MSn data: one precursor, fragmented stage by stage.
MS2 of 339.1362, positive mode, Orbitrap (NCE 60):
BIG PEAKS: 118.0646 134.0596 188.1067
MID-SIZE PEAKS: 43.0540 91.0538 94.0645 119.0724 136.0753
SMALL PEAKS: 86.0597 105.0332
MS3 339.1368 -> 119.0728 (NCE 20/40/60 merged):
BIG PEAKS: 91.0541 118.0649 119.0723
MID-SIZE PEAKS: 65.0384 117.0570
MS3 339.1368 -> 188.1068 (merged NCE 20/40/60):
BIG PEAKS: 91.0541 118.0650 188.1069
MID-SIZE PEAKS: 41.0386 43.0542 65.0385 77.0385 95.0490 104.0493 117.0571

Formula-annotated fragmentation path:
C16H23N2O4S+ -(C8H14NO4S)-> C8H9N+
C16H23N2O4S+ -(C4H9NO3S)-> C12H14NO+
Adduct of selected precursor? [M+H]+. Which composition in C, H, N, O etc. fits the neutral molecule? C16H22N2O4S. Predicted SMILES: CC(C)C(=O)N1CCc2cc(S(=O)(=O)N3CCOCC3)ccc21.
